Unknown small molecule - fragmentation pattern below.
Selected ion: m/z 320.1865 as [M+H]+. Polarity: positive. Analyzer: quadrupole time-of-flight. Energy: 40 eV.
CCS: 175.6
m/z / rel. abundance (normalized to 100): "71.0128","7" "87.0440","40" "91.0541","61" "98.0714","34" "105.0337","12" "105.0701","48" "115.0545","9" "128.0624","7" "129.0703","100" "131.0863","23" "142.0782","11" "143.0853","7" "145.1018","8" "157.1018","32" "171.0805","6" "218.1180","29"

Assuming [M+H]+, what neutral mass results? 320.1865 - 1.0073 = 319.1792 Da.
Got 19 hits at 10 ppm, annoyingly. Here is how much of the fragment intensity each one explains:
C18H25NO4 +2.7 ppm, 92%
C16H22FN5O -5.1 ppm, 89%
C18H26ClN3 -7.2 ppm, 83%
Tie-break: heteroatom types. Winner C18H25NO4 (+2.7 ppm, RDBE 7); runner-up C16H22FN5O needs more element kinds.
Formulas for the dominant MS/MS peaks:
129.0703 C10H9+, loss of C8H17NO4
105.0701 C8H9+, loss of C10H17NO4
98.0714 C6H10O+, loss of C12H16NO3
91.0541 C7H7+, loss of C11H19NO4
87.0440 C4H7O2+, loss of C14H19NO2
These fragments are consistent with 2-(1,3-dioxan-2-yl)-N-[(4-phenyloxan-4-yl)methyl]acetamide, C18H25NO4 (O=C(CC1OCCCO1)NCC1(c2ccccc2)CCOCC1).
